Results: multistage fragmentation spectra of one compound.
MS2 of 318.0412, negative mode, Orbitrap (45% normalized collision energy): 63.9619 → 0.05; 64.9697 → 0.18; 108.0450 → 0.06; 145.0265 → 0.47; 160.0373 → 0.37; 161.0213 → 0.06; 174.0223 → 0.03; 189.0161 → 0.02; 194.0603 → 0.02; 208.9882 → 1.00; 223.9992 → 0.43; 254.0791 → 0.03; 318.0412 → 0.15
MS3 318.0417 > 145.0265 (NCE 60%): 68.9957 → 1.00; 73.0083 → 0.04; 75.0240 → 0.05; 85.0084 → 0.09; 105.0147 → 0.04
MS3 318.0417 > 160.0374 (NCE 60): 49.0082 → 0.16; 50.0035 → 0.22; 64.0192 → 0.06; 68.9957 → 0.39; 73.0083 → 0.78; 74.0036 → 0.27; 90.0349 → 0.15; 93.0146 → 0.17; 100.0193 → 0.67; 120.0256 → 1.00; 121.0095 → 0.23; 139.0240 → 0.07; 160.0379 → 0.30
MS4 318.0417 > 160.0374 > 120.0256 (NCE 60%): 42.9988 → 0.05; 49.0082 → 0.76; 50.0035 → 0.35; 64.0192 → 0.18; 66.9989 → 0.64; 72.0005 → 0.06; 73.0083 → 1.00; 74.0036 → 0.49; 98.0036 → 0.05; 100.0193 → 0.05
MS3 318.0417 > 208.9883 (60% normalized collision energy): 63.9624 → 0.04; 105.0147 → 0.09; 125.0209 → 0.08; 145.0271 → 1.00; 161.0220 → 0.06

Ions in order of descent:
C13H11F3NO3S- -(C6H7NO3S)-> C7H4F3-
{"adduct": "[M-H]-", "formula": "C13H12F3NO3S", "smiles": "O=S(=O)(NCCc1ccoc1)c1cccc(C(F)(F)F)c1"}
